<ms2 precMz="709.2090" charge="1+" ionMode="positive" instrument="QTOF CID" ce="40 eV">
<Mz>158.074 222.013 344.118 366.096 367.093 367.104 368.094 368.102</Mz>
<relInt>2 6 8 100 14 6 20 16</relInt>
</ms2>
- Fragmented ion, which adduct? [2M+Na]+
- Which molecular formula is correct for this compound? C18H18ClN3O2
- Elucidated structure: CCN(C(=O)c1ccncc1Cl)C1CCN(c2ccccc2)C1=O
- Known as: 3-chloro-N-ethyl-N-(2-oxo-1-phenylpyrrolidin-3-yl)pyridine-4-carboxamide
